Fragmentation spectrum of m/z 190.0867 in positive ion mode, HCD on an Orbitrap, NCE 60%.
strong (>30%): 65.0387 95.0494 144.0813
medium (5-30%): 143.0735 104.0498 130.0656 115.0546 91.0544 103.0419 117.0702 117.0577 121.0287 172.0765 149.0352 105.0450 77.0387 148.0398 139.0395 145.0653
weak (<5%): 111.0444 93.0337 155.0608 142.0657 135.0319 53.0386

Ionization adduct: [M+H]+
Neutral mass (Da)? 189.0790
Which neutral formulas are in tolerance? C11H11NO2 (+2.4 ppm), C8H12FNO3 (-3.7 ppm)
Suggest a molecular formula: C11H11NO2
Annotate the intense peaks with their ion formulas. 144.0813 C10H10N+, 143.0735 C10H9N+, 130.0656 C9H8N+, 117.0577 C8H7N+, 115.0546 C9H7+, 104.0498 C7H6N+, 103.0419 C7H5N+, 95.0494 C6H7O+
Ring/double-bond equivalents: 7
Structural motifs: carboxylic acid; aniline nitrogen; benzene ring
Structure, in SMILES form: O=C(O)c1ccc(N2CC=CC2)cc1
